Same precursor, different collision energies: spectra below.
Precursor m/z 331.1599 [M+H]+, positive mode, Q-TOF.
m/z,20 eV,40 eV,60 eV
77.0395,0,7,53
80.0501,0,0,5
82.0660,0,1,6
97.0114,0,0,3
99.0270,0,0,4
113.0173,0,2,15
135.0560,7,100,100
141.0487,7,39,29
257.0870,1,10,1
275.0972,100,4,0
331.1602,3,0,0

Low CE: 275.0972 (C13H15N4OS+) most intense. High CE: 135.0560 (C7H7N2O+) most intense.
Q: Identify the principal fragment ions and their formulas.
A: 275.0972 C13H15N4OS+, 257.0870 C13H13N4S+, 141.0487 C6H9N2S+, 135.0560 C7H7N2O+, 113.0173 C4H5N2S+
Q: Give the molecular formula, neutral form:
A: C17H22N4OS
Q: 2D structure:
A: CC(C)(C)n1nc(C2CC2)cc1C(=O)Nc1nc(C2CC2)cs1
